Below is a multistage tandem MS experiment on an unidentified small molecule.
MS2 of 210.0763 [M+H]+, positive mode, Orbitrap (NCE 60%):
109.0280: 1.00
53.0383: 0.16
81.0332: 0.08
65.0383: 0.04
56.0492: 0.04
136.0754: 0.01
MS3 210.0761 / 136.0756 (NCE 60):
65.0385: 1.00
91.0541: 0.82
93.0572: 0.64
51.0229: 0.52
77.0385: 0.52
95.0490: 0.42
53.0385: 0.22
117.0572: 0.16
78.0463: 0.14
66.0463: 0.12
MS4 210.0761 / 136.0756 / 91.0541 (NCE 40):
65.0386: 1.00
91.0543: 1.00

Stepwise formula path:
C10H12NO4+, minus C2H2O3 gives C8H10NO+, minus CH3NO gives C7H7+
- Which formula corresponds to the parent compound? C10H11NO4
- Structure, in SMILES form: Cc1ccoc1C(=O)NC1(C(=O)O)CC1
